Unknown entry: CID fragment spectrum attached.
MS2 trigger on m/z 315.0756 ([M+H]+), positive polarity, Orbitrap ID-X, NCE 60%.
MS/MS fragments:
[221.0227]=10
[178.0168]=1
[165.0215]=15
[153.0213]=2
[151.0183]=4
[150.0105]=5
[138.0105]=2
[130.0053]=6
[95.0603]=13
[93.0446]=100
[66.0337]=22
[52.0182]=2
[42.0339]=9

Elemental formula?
C14H11ClN6O
Deduced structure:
c1cc(NC(=O)c2ccnc(C)n2)nn1-c1ncccc1Cl
